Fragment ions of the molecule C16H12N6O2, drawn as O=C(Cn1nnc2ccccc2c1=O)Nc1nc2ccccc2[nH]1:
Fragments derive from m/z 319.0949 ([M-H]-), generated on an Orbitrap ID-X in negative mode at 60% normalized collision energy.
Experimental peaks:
above 30% of base peak	158.0350
5-30%	102.0342	132.0321	132.0560
below 5%	41.9980	132.0447	133.0399	146.0352
